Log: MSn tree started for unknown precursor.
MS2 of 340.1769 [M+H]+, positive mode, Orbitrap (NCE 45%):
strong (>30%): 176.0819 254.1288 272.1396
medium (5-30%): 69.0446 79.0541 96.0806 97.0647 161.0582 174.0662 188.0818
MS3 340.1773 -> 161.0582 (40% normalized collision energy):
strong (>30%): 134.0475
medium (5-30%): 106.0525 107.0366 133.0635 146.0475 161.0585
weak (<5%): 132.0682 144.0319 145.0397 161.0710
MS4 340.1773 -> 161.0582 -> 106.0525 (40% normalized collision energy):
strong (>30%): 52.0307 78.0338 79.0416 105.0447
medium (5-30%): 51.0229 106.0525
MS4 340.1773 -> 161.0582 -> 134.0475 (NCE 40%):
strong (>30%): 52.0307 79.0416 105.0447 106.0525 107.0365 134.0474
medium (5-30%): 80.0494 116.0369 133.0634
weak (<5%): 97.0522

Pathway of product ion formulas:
C18H22N5O2+ -(C10H15N2O)-> C8H7N3O+ -(C2HNO)-> C6H6N2+
C18H22N5O2+ -(C10H15N2O)-> C8H7N3O+ -(CHN)-> C7H6N2O+
Candidate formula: C18H21N5O2
SMILES: c1ccc2c(NC3CC(Cn4ccnc4)CC3O)ncnc2c1OC
